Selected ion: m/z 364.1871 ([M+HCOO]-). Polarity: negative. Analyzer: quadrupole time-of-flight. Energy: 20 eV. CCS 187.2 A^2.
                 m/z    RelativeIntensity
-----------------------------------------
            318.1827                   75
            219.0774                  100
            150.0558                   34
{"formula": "C17H25N3O3", "fragments": "318.1827 C17H24N3O3-; 219.0774 C11H11N2O3-; 150.0558 C8H8NO2-", "smiles": "CC(=O)Nc1cccc(OCCNC(=O)N2CCCCC2C)c1", "name": "N-[2-(3-acetamidophenoxy)ethyl]-2-methylpiperidine-1-carboxamide"}
